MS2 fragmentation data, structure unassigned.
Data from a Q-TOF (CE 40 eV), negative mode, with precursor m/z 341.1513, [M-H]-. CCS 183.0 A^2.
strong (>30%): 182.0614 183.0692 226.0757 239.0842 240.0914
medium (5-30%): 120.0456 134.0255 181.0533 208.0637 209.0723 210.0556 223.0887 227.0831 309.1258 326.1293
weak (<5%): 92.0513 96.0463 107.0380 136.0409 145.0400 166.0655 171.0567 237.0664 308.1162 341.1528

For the [M-H]- case the neutral comes to 341.1513 + 1.0073 = 342.1586 Da.
My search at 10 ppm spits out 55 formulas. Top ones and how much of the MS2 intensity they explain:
C19H22N2O4 +1.8 ppm, 99%
C13H23N6O3P +4.8 ppm, 75%
C17H19FN6O -5.4 ppm, 87%
C9H21ClF2N10 -6.3 ppm, 77%
C12H19FN8O3 +6.3 ppm, 87%
The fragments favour C19H22N2O4 (+1.8 ppm; RDBE 10).
Diagnostic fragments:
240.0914 C14H12N2O2-, loss of C5H9O2
239.0842 C14H11N2O2-, loss of C5H10O2
227.0831 C13H11N2O2-, loss of C6H10O2
226.0757 C13H10N2O2-, loss of C6H11O2
223.0887 C14H11N2O-, loss of C5H10O3
183.0692 C12H9NO-, loss of C7H12NO3
182.0614 C12H8NO-, loss of C7H13NO3
Putative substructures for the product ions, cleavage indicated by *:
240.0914 *NC(=O)c1ccccc1Nc1ccccc1OC
239.0842 *NC(=O)c1ccccc1Nc1ccccc1OC
227.0831 *NC(=O)c1ccccc1Nc1ccccc1O*
226.0757 *NC(=O)c1ccccc1Nc1ccccc1O*
Formula C19H22N2O4 - structure c1cccc(OC)c1Nc1ccccc1C(=O)NCC1(O)CCOC1.
